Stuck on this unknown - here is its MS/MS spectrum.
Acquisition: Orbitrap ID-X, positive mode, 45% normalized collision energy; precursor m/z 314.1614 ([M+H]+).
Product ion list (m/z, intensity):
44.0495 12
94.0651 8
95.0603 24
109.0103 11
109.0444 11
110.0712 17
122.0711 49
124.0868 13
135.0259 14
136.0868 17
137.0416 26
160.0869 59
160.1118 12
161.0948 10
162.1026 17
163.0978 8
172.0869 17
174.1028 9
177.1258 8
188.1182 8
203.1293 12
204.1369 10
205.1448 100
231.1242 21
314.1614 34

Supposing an [M+H]+ ion, M works out to 314.1614 - 1.0073 = 313.1541 Da.
Of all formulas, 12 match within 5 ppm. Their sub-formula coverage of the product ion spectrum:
C16H19N5O2 +0.8 ppm, 87%
C13H20FN5O3 -2.9 ppm, 82%
C11H20ClN9 +3.5 ppm, 84%
Note: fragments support C16H19N5O2 best. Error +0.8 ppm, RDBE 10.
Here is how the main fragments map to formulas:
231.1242 C12H15N4O+, loss of C4H5NO
205.1448 C11H17N4+, loss of C5H3NO2
162.1026 C9H12N3+, loss of C7H8N2O2
160.0869 C9H10N3+, loss of C7H10N2O2
122.0711 C6H8N3+, loss of C10H12N2O2
110.0712 C5H8N3+, loss of C11H12N2O2
95.0603 C5H7N2+, loss of C11H13N3O2
Give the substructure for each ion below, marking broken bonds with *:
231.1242 *C(=O)N1CC2CN(c3ccc(C)nn3)CC2C1
205.1448 *N1CC2CN(c3ccc(C)nn3)CC2C1
162.1026 *C1CN(c2ccc(C)nn2)CC1*
160.0869 *C1CN(c2ccc(C)nn2)CC1*
Structure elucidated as Cc1ccc(N2CC3CN(C(=O)c4cc(C)on4)CC3C2)nn1; its formula is C16H19N5O2.
